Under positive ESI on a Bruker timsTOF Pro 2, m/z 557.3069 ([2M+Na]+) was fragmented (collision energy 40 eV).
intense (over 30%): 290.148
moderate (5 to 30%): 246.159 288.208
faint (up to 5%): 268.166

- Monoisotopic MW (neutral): 267.1583
- Proposed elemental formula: C13H21N3O3
- Determine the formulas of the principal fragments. 290.148 C13H21N3NaO3+; 246.159 C12H21N3NaO+
- What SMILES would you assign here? CC(C)N1CCCC(n2nc(CCC)oc2=O)C1=O
